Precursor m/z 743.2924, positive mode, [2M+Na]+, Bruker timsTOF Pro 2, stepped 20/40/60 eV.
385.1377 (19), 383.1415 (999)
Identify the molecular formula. C19H24N2O3S
Double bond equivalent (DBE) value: 9
